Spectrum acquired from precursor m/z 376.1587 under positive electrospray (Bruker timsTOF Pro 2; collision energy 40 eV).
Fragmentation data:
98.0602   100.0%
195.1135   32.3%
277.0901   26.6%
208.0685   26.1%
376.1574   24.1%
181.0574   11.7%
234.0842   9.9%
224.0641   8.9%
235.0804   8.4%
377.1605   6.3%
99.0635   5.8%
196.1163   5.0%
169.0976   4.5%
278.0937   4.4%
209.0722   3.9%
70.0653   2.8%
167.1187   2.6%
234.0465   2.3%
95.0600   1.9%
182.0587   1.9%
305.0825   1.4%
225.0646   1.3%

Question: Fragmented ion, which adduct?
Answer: [M+H]+
Question: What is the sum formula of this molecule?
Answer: C18H19F2N5O2
Question: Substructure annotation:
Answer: amide, aniline nitrogen, benzene ring, piperazine, pyrrolidine, pyrimidine, aryl fluoride
Question: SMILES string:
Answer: O=C(C(=O)N1CCN(c2ncnc3cc(F)c(F)cc23)CC1)N1CCCC1
